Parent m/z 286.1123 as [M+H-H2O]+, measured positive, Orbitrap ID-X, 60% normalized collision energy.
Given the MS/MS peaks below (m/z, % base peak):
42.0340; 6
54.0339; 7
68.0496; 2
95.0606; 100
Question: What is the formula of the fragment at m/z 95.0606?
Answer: C5H7N2+
Question: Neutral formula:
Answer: C14H17N5OS
Question: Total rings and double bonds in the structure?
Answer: 9
Question: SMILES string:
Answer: Cn1cc(Cn2cc(CC(C)(O)c3cccs3)nn2)cn1
